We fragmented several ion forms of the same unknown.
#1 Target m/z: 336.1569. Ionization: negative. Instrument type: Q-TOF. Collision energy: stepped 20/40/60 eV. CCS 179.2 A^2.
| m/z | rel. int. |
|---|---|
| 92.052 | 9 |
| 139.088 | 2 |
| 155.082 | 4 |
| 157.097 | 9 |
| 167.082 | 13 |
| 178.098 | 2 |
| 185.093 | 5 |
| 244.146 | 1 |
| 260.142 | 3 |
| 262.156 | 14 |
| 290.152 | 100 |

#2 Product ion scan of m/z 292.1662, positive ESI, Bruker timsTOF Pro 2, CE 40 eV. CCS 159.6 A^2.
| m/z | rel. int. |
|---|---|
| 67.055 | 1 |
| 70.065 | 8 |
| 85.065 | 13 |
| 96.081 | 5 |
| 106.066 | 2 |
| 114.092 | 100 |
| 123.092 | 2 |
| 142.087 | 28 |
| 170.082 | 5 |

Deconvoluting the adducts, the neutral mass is 291.1587 from 336.1569 as [M+HCOO]-; 291.1589 from 292.1662 as [M+H]+.
Neutral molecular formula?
C15H21N3O3
Annotate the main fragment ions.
from the [M+H]+ precursor, 142.087 C7H12NO2+; 114.092 C6H12NO+; 96.081 C6H10N+; 85.065 C5H9O+; 70.065 C4H8N+
2D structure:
n1cccc(CCNC(=O)CN2CCCCC(O)C2=O)c1
